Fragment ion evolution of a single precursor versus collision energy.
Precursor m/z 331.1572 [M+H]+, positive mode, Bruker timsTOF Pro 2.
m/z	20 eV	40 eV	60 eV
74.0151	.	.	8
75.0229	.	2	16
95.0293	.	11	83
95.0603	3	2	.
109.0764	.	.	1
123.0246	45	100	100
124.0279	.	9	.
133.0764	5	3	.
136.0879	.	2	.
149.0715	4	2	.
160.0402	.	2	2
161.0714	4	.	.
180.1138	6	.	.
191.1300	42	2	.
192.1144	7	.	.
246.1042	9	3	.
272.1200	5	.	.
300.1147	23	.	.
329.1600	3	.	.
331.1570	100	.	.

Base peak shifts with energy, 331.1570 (C17H20FN4O2+) first, then 123.0246 (C7H4FO+) at the top of the ramp.
{"formula": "C17H19FN4O2", "smiles": "C(=O)(c1ccccc1F)N1CC(C(=O)NC)C(c2cnn(C)c2)C1"}
